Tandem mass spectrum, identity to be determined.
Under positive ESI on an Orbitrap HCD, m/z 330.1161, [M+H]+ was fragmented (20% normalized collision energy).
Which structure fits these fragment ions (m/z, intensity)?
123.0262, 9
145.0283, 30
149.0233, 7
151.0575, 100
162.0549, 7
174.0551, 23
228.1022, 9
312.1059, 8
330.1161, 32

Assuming [M+H]+, subtracting the adduct gives 330.1161 - 1.0073 = 329.1088 Da for the neutral.
With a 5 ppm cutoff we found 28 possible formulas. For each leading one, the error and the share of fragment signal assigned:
C18H19NO3S +0.8 ppm, 100%
C8H17F2N7O3S +2.0 ppm, 92%
C15H20FNO4S -2.7 ppm, 95%
Scoring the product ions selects C18H19NO3S (mass error +0.8 ppm, RDBE 10).
Identify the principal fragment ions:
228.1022 C14H14NO2+, loss of C4H6OS
174.0551 C10H8NO2+, loss of C8H12OS
151.0575 C9H11S+, loss of C9H9NO3
145.0283 C9H5O2+, loss of C9H15NOS
123.0262 C7H7S+, loss of C11H13NO3
The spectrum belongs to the C18H19NO3S compound C(CNC(=O)c1cc2ccccc2o1)C(CCO)c1cccs1.
